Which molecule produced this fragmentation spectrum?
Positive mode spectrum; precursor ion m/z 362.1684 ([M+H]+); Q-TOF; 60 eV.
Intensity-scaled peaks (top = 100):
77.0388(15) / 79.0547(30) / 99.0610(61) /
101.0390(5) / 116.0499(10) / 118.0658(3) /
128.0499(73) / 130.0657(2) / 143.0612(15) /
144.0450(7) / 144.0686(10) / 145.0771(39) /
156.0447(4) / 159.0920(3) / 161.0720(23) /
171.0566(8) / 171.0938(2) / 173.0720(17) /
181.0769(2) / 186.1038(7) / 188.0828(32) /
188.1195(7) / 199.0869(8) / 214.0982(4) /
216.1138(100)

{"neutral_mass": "361.1602", "precursor_ion": "C19H22F2N3O2+", "fragments": "144.0686 C9H8N2+; 128.0499 C9H6N+; 99.0610 C6H8F+; 79.0547 C6H7+; 77.0388 C6H5+", "diagnostic_ions": "77.0388 = phenyl", "formula": "C19H21F2N3O2", "rdbe": "10", "groups": "amide; benzene ring; pyridine", "smiles": "c1ccc2c(C(=O)NCC)cc(NC(=O)C3CCC(F)(F)CC3)nc2c1"}
